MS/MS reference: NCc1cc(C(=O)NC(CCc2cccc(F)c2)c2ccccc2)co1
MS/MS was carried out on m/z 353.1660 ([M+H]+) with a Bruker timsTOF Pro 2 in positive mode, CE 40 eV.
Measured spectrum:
>30%: 91.055	117.071	135.061 [C9H8F+]
5-30%: 109.046 [C7H6F+]	115.055	124.040 [C6H6NO2+]	141.066 [C6H9N2O2+]
<5%: 81.034	97.029 [C5H5O2+]	107.014 [C6H3O2+]	109.029 [C6H5O2+]	112.040 [C5H6NO2+]
CCS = 180.0
